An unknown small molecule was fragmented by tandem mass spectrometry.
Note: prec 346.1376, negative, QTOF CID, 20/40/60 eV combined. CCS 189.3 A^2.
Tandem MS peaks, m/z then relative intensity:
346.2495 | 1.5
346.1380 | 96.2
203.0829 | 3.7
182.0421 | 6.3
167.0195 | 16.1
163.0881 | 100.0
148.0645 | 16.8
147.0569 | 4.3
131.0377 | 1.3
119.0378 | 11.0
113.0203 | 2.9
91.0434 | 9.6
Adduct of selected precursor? [M-H]-. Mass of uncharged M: 347.1445. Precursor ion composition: C18H18F2N3O2-. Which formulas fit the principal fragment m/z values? 167.0195 C8H3F2NO-; 163.0881 C9H11N2O-; 148.0645 C8H8N2O-. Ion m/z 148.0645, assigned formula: C8H8N2O-. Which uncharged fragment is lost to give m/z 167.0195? C10H15N2O. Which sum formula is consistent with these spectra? C18H19F2N3O2. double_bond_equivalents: 10. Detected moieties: amide, aniline nitrogen, benzene ring, aryl fluoride. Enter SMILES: CN(C)C(=O)c1ccc(NC(=O)CN(C)c2ccc(F)c(F)c2)cc1. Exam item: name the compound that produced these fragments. 4-{2-[(3,4-difluorophenyl)(methyl)amino]acetamido}-N,N-dimethylbenzamide.
